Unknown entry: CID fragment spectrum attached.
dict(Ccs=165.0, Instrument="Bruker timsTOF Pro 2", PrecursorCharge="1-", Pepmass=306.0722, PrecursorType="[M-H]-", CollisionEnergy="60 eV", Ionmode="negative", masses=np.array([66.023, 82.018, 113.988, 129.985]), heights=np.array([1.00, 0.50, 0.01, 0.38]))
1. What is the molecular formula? C14H14FN3O2S
2. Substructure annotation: aniline nitrogen; sulfonamide; benzene ring; pyrazole; aryl fluoride
3. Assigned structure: O=S(=O)(c1cn[nH]c1)N1CC2(CCC2)c2c(F)cccc21
